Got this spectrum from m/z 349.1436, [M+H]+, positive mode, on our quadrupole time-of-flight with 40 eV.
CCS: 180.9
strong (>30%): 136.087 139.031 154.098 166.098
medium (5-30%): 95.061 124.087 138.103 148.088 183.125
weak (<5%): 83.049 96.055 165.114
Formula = C17H21ClN4O2
Smiles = c1(CC(=O)NCC2CCOC2c2nnc(C)[nH]2)cccc(C)c1Cl
